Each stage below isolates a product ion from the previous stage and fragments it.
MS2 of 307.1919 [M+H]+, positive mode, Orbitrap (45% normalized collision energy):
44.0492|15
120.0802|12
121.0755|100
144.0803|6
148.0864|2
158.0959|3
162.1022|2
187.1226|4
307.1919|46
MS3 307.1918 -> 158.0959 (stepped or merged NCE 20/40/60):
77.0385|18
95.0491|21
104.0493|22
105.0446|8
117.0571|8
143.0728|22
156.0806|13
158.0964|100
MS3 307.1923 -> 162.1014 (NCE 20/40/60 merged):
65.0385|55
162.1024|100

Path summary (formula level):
C19H23N4+ -(C8H11N3)-> C11H12N+
C19H23N4+ -(C10H11N)-> C9H12N3+
Best-fit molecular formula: C19H22N4. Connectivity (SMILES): c1ccc(N2CC3CN(c4cc(C5CC5)ncn4)CC3C2)cc1.
